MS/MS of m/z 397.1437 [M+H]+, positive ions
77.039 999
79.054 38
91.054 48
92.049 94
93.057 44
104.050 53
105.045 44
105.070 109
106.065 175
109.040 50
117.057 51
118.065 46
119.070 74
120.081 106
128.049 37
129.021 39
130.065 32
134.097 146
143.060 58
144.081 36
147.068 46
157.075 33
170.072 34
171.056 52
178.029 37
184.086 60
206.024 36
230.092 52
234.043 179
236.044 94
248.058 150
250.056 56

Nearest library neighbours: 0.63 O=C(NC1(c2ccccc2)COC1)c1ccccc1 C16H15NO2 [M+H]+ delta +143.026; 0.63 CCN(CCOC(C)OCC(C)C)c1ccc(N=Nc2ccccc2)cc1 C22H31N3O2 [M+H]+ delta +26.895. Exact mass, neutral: 396.1353. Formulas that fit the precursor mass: C21H21ClN4O2 (+2.8 ppm), C24H25FS2 (-4.4 ppm), C22H16N6O2 (+7.4 ppm); 159 CHNOPSFCl formulas within 10 ppm. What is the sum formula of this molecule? C21H21ClN4O2. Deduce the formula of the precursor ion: C21H22ClN4O2+. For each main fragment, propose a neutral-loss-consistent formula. 234.043 C11H9ClN3O+; 106.065 C7H8N+; 77.039 C6H5+. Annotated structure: c1(-n2ncc(N(C)CC(=O)Nc3c(C)cccc3C)c(Cl)c2=O)ccccc1. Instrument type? Bruker timsTOF Pro 2. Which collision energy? 60 eV. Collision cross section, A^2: 194.8.
